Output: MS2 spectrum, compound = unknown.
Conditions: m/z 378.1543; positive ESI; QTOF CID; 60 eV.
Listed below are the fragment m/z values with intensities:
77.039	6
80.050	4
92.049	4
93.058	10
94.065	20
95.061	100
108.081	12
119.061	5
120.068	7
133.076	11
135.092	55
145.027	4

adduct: [M+H]+
formula: C18H18F3N5O
smiles: c1ccc(C(F)(F)F)cc1-c1noc(CN2CCCC2c2cnn(C)c2)n1
